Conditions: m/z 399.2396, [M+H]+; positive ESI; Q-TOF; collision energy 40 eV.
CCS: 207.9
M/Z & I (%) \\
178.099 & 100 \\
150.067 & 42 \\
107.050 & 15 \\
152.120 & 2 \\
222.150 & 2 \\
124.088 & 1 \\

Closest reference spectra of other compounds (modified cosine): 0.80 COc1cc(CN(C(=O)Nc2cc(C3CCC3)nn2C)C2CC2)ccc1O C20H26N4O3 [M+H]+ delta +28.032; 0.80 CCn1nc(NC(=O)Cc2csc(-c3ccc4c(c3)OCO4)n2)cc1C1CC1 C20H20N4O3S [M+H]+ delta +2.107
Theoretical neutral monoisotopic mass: 398.2318
Possible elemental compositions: C17H33F3N4OS (-1.0 ppm), C13H32FN8O3P (+1.1 ppm), C22H30N4O3 (+1.3 ppm), C15H27FN10O2 (+5.2 ppm), C20H40Cl2O3 (-7.9 ppm); 59 CHNOPSFCl formulas within 10 ppm
Molecular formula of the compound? C22H30N4O3
Write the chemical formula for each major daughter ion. 178.099 C9H12N3O+; 150.067 C7H8N3O+; 107.050 C7H7O+
Which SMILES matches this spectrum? Cn1nc(C2CCC2)cc1NC(=O)N(Cc1cccc(O)c1)C1CCC(O)CC1
